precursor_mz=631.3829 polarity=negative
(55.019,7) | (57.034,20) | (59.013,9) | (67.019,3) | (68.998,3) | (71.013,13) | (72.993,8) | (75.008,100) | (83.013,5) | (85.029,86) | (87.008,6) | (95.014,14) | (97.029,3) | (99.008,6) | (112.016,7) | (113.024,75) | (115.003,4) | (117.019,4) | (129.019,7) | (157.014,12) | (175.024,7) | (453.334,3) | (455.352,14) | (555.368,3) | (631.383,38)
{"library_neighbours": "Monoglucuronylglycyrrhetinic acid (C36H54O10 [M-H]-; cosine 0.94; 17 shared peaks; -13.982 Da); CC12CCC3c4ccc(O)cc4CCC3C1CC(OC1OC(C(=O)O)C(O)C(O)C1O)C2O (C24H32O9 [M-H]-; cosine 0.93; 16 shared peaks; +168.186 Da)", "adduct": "[M-H]-", "neutral_mass": "632.3924", "formula": "C36H56O9", "fragments": "455.352 C30H47O3-, 157.014 C6H5O5-, 113.024 C5H5O3-, 95.014 C5H3O2-, 85.029 C4H5O2-, 75.008 C2H3O3-, 71.013 C3H3O2-, 57.034 C3H5O-", "class": "Prenol lipids / Terpene glycosides", "np_class": "Terpenoids; Triterpenoids", "smiles": "CC1(C)CCC2(C(=O)O)CCC3(C)C(=CCC4C5(C)CCC(OC6OC(C(=O)O)C(O)C(O)C6O)C(C)(C)C5CCC43C)C2C1", "name": "Calenduloside E", "instrument": "Orbitrap ID-X", "collision_energy": "stepped or merged NCE 20/45/60"}
